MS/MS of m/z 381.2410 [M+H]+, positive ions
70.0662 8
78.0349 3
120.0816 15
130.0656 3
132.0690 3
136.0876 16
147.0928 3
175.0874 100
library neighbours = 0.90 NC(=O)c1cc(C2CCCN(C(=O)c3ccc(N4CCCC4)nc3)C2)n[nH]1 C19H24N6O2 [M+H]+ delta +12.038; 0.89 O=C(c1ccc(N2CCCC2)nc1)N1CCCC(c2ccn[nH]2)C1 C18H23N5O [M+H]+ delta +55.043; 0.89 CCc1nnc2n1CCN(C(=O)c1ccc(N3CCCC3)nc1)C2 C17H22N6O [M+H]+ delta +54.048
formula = C21H28N6O
fragments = 175.0874 C10H11N2O+; 136.0876 C7H10N3+; 70.0662 C4H8N+
diagnostic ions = 70.0662 = pyrrolinium (proline/pyrrolidine immonium)
smiles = CCc1cc(N2CCC(NC(=O)c3ccc(N4CCCC4)nc3)CC2)ncn1
instrument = Bruker timsTOF Pro 2
collision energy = 60 eV
